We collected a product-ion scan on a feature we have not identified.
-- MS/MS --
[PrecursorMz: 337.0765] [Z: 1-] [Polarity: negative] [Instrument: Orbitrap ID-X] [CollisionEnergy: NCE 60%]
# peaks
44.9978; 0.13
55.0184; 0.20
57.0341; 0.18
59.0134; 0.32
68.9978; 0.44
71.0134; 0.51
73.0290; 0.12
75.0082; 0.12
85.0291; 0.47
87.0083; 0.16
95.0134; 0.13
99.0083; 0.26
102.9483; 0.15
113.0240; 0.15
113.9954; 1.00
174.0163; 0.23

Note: [M-H]- assumed; M = 337.0765 + 1.0073 = 338.0838 Da.
Even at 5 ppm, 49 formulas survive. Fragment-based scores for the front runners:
C11H13F3N4O5 -0.1 ppm, 97%
C13H19FO7S +0.7 ppm, 97%
C12H18O11 -3.4 ppm, 97%
C8H14F4N4O6 -3.5 ppm, 94%
Parsimony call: C12H18O11 (-3.4 ppm, RDBE 4) beats C11H13F3N4O5, which covers the fragments equally but needs more heteroatom kinds.
So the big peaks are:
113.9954 C4H2O4-, loss of C8H15O7
85.0291 C4H5O2-, loss of C8H12O9
71.0134 C3H3O2-, loss of C9H14O9
68.9978 C3HO2-, loss of C9H16O9
59.0134 C2H3O2-, loss of C10H14O9; acetate or sugar cross-ring ion
Structural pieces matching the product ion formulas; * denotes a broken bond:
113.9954 *OC1=C(O)C(*)OC1=O
59.0134 *C(O)CO
NPClassifier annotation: Carbohydrates / Saccharides
Natural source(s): Lycium barbarum
Answer: ascorbyl glucoside; C12H18O11; O=C1OC(C(O)CO)C(O)=C1OC1OC(CO)C(O)C(O)C1O
